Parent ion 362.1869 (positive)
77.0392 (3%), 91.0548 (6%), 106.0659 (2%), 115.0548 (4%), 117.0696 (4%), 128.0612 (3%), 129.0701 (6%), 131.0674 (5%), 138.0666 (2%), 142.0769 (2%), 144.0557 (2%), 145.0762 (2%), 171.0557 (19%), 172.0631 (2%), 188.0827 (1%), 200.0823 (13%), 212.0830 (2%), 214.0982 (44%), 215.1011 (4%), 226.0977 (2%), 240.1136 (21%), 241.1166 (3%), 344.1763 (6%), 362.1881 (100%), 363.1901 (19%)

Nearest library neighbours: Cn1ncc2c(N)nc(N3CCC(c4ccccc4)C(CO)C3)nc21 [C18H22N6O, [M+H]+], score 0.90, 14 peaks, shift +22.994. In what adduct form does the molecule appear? [M+H]+. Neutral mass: 361.1790. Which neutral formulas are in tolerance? C22H23N3O2 (+1.7 ppm), C12H24FN9OS (-3.4 ppm), C13H30Cl2FN5O (-4.2 ppm); 58 CHNOPSFCl formulas within 10 ppm. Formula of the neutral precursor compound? C22H23N3O2. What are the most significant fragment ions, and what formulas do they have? 240.1136 C14H14N3O+; 214.0982 C12H12N3O+; 171.0557 C10H7N2O+. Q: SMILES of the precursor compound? OCC1CN(c2nccc(Oc3ccccc3)n2)CCC1c1ccccc1. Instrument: Bruker timsTOF Pro 2. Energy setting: 20/40/60 eV combined. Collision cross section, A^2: 189.1.
